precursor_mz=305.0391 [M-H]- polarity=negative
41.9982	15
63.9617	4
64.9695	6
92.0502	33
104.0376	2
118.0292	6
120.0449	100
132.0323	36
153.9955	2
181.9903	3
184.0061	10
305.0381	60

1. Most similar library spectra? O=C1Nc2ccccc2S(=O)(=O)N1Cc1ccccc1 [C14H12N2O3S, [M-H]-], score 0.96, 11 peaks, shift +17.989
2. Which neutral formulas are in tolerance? C10H15F4O2PS (-0.9 ppm), C7H19N2O5PS2 (-3.0 ppm), C14H11FN2O3S (-3.5 ppm); 37 CHNOPSFCl formulas within 5 ppm
3. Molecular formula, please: C14H11FN2O3S
4. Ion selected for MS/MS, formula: C14H10FN2O3S-
5. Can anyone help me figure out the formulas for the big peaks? 184.0061 C7H6NO3S-, 132.0323 C7H4N2O-, 120.0449 C7H6NO-, 92.0502 C6H6N-, 41.9982 CNO-
6. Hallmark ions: 41.9982 = cyanate
7. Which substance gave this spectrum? 2-[(4-fluorophenyl)methyl]-3,4-dihydro-2H-1lambda6,2,4-benzothiadiazine-1,1,3-trione
8. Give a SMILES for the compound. C(c1ccc(F)cc1)N1C(=O)Nc2ccccc2S1(=O)=O
9. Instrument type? Orbitrap ID-X, MSn scans merged into one pseudo-MS2
10. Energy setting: merged NCE 20/40/45/60
